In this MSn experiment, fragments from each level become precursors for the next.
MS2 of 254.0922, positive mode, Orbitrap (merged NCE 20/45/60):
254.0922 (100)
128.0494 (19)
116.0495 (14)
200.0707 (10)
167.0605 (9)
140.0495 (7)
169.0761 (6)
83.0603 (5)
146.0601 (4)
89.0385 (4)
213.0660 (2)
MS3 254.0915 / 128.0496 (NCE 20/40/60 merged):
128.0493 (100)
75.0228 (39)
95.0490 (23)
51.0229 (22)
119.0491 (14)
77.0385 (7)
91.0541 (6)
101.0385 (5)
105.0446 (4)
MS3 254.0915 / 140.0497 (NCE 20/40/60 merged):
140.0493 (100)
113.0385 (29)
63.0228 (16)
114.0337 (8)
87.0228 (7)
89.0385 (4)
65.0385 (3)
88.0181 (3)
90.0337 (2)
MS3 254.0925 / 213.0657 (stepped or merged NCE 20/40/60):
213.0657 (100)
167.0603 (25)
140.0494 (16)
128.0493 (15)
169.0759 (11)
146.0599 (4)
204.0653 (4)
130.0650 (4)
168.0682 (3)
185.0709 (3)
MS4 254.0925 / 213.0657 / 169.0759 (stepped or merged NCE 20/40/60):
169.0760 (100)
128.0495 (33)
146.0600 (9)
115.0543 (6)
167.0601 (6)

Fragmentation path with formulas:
C14H12N3O2+, minus C5H6N2O2 gives C9H6N+
C14H12N3O2+, minus C4H6N2O2 gives C10H6N+
C14H12N3O2+, minus C2H3N gives C12H9N2O2+, minus CO2 gives C11H9N2+
Question: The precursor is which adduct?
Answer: [M+H]+
Question: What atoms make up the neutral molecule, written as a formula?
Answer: C14H11N3O2
Question: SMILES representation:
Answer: Cc1nccn1-c1cc(C(=O)O)c2ccccc2n1
